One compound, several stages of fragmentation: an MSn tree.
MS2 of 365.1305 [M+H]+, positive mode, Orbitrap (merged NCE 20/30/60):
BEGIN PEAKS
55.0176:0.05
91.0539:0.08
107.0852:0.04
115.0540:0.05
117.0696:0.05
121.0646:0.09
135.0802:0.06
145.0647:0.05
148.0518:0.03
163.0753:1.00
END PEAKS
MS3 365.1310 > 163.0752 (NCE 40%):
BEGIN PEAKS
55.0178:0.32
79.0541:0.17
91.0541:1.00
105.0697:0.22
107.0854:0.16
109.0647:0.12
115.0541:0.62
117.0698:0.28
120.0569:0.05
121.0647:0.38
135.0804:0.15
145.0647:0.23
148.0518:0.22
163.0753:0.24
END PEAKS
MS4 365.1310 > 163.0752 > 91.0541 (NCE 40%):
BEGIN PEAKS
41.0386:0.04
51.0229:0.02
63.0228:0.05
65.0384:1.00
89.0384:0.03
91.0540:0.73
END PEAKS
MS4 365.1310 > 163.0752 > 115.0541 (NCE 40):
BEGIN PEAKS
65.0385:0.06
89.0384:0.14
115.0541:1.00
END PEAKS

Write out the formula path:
C18H19F2N2O4+ -(C8H8F2N2O2)-> C10H11O2+ -(C3H4O2)-> C7H7+
C18H19F2N2O4+ -(C8H8F2N2O2)-> C10H11O2+ -(CH4O2)-> C9H7+
Which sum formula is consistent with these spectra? C18H18F2N2O4. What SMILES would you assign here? CCc1c(C(=O)NNC(=O)C(O)c2cc(F)cc(F)c2)ccc(O)c1C.
